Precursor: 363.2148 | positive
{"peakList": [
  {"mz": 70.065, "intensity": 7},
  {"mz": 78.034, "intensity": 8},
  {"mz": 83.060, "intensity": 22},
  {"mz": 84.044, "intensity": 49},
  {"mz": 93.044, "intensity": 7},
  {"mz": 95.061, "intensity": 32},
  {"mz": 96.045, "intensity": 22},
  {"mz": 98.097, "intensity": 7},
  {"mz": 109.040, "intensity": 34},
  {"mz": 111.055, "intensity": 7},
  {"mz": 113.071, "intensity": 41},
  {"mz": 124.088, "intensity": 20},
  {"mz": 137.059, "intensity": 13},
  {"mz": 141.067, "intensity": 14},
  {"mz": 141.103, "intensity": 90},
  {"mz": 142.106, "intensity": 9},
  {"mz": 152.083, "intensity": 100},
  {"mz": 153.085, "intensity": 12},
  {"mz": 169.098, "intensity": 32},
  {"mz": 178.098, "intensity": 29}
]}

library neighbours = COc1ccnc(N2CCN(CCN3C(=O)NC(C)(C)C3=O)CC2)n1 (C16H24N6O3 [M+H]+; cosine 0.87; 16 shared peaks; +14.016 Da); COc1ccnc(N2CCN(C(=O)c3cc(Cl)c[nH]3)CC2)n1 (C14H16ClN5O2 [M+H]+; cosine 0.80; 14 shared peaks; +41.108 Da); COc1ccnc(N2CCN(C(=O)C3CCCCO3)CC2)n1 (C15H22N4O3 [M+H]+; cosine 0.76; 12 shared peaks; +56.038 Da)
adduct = [M+H]+
neutral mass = 362.2066
candidate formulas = C17H26N6O3 (+2.4 ppm), C17H29ClF2N4 (+7.3 ppm), C14H27F5N4O (-8.2 ppm), C17H28F6O (+8.5 ppm); 39 CHNOPSFCl formulas within 10 ppm
formula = C17H26N6O3
fragments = 152.083 C7H10N3O+; 141.103 C7H13N2O+; 113.071 C5H9N2O+; 109.040 C5H5N2O+; 84.044 C4H6NO+
groups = imide, methoxy, tertiary amine, urea, piperazine, pyrimidine
smiles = COc1ccnc(N2CCN(CCCN3C(=O)NC(C)(C)C3=O)CC2)n1
instrument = Bruker timsTOF Pro 2
collision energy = 60 eV
ccs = 190.3
